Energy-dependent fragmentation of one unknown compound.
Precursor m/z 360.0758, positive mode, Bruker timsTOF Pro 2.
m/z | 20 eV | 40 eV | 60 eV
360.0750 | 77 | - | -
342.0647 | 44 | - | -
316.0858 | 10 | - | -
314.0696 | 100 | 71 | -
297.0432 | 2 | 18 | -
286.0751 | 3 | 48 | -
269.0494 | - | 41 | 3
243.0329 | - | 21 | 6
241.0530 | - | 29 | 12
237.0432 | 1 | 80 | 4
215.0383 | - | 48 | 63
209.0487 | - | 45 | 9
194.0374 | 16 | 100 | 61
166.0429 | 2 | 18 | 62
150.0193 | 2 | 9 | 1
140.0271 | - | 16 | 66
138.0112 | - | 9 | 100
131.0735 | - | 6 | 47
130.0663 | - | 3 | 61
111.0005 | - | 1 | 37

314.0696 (C16H13ClN3O2+) is most intense at low collision energy but is overtaken by 138.0112 (C7H5ClN+) at high collision energy.
adduct: [M+H]+
fragments: 342.0647 C17H13ClN3O3+; 314.0696 C16H13ClN3O2+; 297.0432 C16H10ClN2O2+; 286.0751 C15H13ClN3O+; 269.0494 C15H10ClN2O+; 237.0432 C11H10ClN2O2+; 209.0487 C10H10ClN2O+; 194.0374 C10H9ClNO+
formula: C17H14ClN3O4
smiles: O=C(NC1CCN(c2cccc(Cl)c2)C1=O)c1ccc(C(=O)O)nc1
